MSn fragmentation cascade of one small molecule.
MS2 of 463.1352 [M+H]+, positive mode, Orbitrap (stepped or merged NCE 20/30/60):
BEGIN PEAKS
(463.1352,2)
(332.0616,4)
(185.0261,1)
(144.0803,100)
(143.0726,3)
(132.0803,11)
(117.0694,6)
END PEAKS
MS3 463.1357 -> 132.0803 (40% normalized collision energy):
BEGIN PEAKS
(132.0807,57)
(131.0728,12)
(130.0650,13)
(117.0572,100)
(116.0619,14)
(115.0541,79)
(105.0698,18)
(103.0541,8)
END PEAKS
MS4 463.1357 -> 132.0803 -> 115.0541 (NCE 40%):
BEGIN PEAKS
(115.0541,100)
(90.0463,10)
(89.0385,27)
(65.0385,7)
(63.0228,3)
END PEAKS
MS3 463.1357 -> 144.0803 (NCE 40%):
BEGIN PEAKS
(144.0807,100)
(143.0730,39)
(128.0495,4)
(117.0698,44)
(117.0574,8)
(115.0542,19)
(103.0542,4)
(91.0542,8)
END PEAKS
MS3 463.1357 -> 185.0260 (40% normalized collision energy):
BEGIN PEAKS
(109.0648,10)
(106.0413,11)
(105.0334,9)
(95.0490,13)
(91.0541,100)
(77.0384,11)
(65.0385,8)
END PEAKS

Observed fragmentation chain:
C22H27N2O5S2+ -(C13H17NO5S2)-> C9H10N+ -(H3N)-> C9H7+
C22H27N2O5S2+ -(C12H17NO5S2)-> C10H10N+
C22H27N2O5S2+ -(C14H18N2O2S)-> C8H9O3S+
formula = C22H26N2O5S2
smiles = COc1ccc(S(=O)(=O)C2CS(=O)(=O)CC2NCCc2c[nH]c3ccccc23)cc1C
